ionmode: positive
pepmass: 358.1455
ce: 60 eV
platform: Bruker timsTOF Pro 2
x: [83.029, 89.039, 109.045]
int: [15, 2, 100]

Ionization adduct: [M+H]+
What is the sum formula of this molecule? C20H20FNO4
MS2 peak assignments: 109.045 C7H6F+
Key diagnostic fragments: 109.045 = fluorobenzyl
Give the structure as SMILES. O=C(O)C1CCN(C(=O)c2ccccc2OCc2ccc(F)cc2)CC1
